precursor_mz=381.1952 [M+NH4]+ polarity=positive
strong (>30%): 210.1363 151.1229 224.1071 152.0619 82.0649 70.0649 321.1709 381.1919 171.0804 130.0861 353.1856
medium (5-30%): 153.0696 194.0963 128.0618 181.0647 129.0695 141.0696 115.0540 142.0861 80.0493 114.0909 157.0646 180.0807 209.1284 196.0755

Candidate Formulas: C18H25N3O3S (-0.8 ppm), C13H28F2NO6P (-2.4 ppm), C14H28ClF2NO5 (-2.8 ppm); 33 CHNOPSFCl formulas within 5 ppm
Formula: C18H25N3O3S
Precursor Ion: C18H29N4O3S+
Smiles: C(C)(C)(CN(C)C(=O)c1cnn(-c2ccccc2C)c1C)S(C)(=O)=O
Instrument: Orbitrap ID-X, MSn scans merged into one pseudo-MS2
Collision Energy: merged NCE 20/30/40/60
